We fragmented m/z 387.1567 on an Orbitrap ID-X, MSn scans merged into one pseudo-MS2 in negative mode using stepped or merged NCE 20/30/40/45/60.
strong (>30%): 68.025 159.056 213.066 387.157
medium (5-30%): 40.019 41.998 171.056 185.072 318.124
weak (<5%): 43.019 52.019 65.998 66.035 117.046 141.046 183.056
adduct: [M-H]-
formula: C21H20N6O2
smiles: O=C(CCCc1nc(=O)c2ccccc2[nH]1)Nc1ccc(Cn2cncn2)cc1
